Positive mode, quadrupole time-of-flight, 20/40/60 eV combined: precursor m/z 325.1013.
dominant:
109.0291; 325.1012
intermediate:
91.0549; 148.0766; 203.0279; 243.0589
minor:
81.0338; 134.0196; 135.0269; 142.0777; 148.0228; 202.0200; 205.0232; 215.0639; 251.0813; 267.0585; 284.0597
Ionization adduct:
[M+H]+
Proposed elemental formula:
C18H16N2O2S
Structure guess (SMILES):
C=CCN(C(=O)c1occc1C)c1nc(-c2ccccc2)cs1
